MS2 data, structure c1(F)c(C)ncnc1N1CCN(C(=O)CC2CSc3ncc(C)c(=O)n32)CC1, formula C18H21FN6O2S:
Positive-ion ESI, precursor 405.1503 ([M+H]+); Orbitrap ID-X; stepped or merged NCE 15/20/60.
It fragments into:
209.0379:999 405.1499:788 122.0602:461 181.0433:439 180.0934:346 263.1303:218 154.0776:117 181.0888:47 176.0583:29 110.0602:26 167.0276:26 197.1196:25
